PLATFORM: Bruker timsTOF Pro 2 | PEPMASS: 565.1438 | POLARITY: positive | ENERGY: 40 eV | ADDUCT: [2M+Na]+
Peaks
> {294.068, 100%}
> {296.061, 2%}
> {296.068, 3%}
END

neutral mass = 271.0779
formula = C14H13N3OS
fragments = 294.068 C14H13N3NaOS+
